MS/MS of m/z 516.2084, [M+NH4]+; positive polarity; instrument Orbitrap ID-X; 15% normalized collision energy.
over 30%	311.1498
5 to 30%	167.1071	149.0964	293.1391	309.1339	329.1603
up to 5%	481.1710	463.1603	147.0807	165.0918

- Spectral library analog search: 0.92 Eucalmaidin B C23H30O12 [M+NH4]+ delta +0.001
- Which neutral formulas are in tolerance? C12H26F4N10O5S (+0.3 ppm), C23H30O12 (+1.7 ppm), C16H34Cl2F2N6O3S (-2.5 ppm), C17H31FN6O6S2 (+3.1 ppm); 192 CHNOPSFCl formulas within 5 ppm
- Assigned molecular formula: C23H30O12
- Fragment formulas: 481.1710 C23H29O11+; 329.1603 C16H25O7+; 311.1498 C16H23O6+; 309.1339 C16H21O6+; 293.1391 C16H21O5+; 167.1071 C10H15O2+; 149.0964 C10H13O+
- Based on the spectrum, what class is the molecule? Hydrolyzable tannins
- Can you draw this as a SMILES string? CC(C)(O)C1CC=C(C(=O)OCC2OC(Oc3cc(C(=O)O)cc(O)c3O)C(O)C(O)C2O)CC1
- Exam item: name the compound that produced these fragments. cypellocarpin A
- Known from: Eucalyptus globulus, Eucalyptus cypellocarpa and others
